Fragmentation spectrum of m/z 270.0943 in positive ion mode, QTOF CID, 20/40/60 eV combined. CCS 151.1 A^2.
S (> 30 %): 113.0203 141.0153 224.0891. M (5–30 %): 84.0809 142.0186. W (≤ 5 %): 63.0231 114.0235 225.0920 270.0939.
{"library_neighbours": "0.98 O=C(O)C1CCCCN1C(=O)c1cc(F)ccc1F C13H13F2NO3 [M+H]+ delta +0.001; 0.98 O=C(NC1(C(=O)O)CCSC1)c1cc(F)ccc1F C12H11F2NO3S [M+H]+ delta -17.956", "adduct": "[M+H]+", "formula": "C13H13F2NO3", "smiles": "CC1(C(=O)O)CCCN1C(=O)c1ccc(F)cc1F"}
